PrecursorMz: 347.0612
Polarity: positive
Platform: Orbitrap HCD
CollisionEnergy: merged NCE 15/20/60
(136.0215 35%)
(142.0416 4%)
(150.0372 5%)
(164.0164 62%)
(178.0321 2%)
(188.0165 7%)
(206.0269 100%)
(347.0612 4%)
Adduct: [M+H]+
Formula: C17H15ClN2O2S
Smiles: CN(C(=O)CC1Sc2ccccc2NC1=O)c1ccc(Cl)cc1
